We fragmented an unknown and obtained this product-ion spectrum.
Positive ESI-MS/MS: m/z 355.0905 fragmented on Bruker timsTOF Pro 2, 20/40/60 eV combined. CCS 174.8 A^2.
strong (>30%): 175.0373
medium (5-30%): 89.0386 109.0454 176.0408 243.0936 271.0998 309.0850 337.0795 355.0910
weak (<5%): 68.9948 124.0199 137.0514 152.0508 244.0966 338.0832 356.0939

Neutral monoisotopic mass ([M+H]+): 355.0905 - 1.0073 = 354.0832 Da
Accurate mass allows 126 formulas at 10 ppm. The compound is C16H13F3N2O4 (+1.4 ppm, 10 rings plus double bonds).
Peak-by-peak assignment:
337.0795 C16H12F3N2O3+, loss of water (H2O)
309.0850 C15H12F3N2O2+, loss of formic acid (or H2O + CO) (CH2O2)
175.0373 C8H6F3O+, loss of C8H8N2O3
89.0386 C7H5+, loss of C9H9F3N2O4
Fragments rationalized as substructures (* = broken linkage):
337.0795 *C(=O)c1ccc(C(=O)N(C)Cc2ccc(OC(F)(F)F)cc2)cn1
309.0850 *c1ccc(C(=O)N(C)Cc2ccc(OC(F)(F)F)cc2)cn1
175.0373 *Cc1ccc(OC(F)(F)F)cc1
89.0386 *Cc1ccc(*)cc1
Structure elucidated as CN(Cc1ccc(OC(F)(F)F)cc1)C(=O)c1ccc(C(=O)O)nc1; its formula is C16H13F3N2O4.
